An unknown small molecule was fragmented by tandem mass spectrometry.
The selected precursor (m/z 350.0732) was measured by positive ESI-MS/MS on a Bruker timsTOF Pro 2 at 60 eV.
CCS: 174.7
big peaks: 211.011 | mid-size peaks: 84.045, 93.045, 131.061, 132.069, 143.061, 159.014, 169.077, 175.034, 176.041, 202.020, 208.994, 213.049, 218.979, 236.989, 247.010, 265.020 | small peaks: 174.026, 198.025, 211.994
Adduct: [M+H]+
Formula: C16H16ClN3O2S
Smiles: CCN1CC(C(=O)Nc2cccnc2-c2ccc(Cl)s2)CC1=O
Name: N-[2-(5-chlorothiophen-2-yl)pyridin-3-yl]-1-ethyl-5-oxopyrrolidine-3-carboxamide
